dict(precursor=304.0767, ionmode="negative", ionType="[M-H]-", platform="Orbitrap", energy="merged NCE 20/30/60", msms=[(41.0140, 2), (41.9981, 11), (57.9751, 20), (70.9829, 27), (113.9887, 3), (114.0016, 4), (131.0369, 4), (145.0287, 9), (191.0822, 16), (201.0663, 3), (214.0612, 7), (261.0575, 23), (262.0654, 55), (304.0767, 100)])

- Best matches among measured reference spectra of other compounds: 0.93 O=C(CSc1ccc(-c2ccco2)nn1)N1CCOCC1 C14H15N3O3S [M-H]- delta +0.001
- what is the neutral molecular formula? C14H15N3O3S
- Annotate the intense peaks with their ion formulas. 262.0654 C12H12N3O2S-, 214.0612 C11H8N3O2-, 201.0663 C11H9N2O2-, 41.9981 CNO-
- Canonical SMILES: COc1ccc(Cc2n[nH]c(SCC(C)=O)nc2=O)cc1
